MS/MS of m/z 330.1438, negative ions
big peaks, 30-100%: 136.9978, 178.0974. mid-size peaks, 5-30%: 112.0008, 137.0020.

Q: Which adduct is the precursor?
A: [M-H]-
Q: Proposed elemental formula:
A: C15H20F3N3O2
Q: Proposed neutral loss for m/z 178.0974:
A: C6H7F3O
Q: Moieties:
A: amide, trifluoromethyl
Q: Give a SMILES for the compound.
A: O=C(NC1(c2noc(C(F)(F)F)n2)CCCCCC1)C1CCC1
Q: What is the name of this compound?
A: N-{1-[5-(trifluoromethyl)-1,2,4-oxadiazol-3-yl]cycloheptyl}cyclobutanecarboxamide
Q: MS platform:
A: Bruker timsTOF Pro 2
Q: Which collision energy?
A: 40 eV
Q: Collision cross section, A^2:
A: 175.3
